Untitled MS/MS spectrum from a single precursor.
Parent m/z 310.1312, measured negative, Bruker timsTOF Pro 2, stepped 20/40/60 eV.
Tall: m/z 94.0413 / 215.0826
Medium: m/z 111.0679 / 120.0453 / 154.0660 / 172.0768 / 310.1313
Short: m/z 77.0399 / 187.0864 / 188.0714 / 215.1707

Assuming [M-H]-, subtracting the adduct gives 310.1312 + 1.0073 = 311.1385 Da for the neutral.
Elemental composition C16H17N5O2 (+0.8 ppm, RDBE 11), picked from 26 formulas within 10 ppm.
Diagnostic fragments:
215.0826 C12H11N2O2-, loss of C4H5N3
172.0768 C11H10NO-, loss of C5H6N4O
154.0660 C11H8N-, loss of C5H8N4O2
111.0679 C4H7N4-, loss of C12H9NO2
94.0413 C4H4N3-, loss of C12H12N2O2
These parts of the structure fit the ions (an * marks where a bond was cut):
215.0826 *NC(=O)CCc1ncc(-c2ccccc2)o1
172.0768 *CCc1ncc(-c2ccccc2)o1
111.0679 *NC(C)c1nc[nH]n1
94.0413 *C(C)c1nc[nH]n1
Hence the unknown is CC(NC(=O)CCc1ncc(-c2ccccc2)o1)c1nc[nH]n1, corresponding to C16H17N5O2.
